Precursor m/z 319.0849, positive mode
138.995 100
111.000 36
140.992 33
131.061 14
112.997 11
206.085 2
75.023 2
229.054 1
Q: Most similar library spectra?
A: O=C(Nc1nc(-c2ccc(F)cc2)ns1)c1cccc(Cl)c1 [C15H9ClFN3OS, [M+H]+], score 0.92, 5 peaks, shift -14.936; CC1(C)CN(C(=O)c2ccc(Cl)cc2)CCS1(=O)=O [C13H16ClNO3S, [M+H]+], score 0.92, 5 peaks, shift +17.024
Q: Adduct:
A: [M+H]+
Q: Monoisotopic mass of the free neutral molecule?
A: 318.0771
Q: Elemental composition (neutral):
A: C16H15ClN2O3
Q: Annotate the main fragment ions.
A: 138.995 C7H4ClO+, 131.061 C8H7N2+, 111.000 C6H4Cl+
Q: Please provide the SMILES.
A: COCC(=O)Nc1ccccc1NC(=O)c1ccc(Cl)cc1
Q: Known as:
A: 4-chloro-N-[2-(2-methoxyacetamido)phenyl]benzamide
Q: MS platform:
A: Bruker timsTOF Pro 2
Q: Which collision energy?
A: 40 eV
Q: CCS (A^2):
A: 172.8
